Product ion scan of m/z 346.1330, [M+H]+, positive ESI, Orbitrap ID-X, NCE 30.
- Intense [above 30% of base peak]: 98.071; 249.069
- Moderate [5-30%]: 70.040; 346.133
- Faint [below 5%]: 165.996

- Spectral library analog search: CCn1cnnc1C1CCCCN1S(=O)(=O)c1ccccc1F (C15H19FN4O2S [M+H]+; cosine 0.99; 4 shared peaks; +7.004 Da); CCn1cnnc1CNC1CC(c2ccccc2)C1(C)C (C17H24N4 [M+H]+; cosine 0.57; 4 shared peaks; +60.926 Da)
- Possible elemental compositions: C16H19N5O2S (-0.6 ppm), C11H20ClN9S (+1.8 ppm), C11H22F2N3O5P (-2.3 ppm), C12H22ClF2N3O4 (-2.8 ppm), C13H20FN5O3S (-4.0 ppm); 31 CHNOPSFCl formulas within 5 ppm
- Which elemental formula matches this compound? C16H19N5O2S
- Which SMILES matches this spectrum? CCn1cnnc1C1CCCCN1S(=O)(=O)c1cccc(C#N)c1
- What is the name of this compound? 3-{[2-(4-ethyl-4H-1,2,4-triazol-3-yl)piperidino]sulfonyl}benzonitrile
